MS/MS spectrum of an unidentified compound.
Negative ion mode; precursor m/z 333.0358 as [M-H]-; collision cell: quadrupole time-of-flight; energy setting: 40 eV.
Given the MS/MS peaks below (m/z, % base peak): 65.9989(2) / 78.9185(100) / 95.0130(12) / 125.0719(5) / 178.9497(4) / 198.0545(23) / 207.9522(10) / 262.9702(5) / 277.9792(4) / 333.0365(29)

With [M-H]- as the ion type, we get M = 333.0358 + 1.0073 = 334.0431.
Allowing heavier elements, C14H15BrN4O fits at +0.5 ppm (RDBE 9).
Peak-by-peak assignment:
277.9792 C10H7BrN4O-, loss of C4H7
262.9702 C10H6BrN3O-, loss of C4H8N
198.0545 C10H6N4O-, loss of C4H8Br
178.9497 C8H4Br-, loss of C6H10N4O
95.0130 C3HN3O-, loss of C11H13BrN
78.9185 Br-, loss of C14H14N4O; bromide
The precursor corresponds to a C14H15BrN4O species with structure O=C(c1c[nH]nn1)N(Cc1cccc(Br)c1)CC1CC1.
